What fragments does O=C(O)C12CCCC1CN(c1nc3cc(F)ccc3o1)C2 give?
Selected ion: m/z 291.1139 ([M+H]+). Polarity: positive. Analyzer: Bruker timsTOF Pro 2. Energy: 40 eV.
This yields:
77.039 9 | 79.055 4 | 81.071 12 | 91.055 12 | 93.070 21 | 108.082 3
111.025 3 | 138.035 3 | 153.047 44 | 165.046 70 | 179.062 8 | 189.046 3
191.063 3 | 203.063 6 | 216.083 4 | 217.079 4 | 228.083 6 | 245.109 100
291.115 6
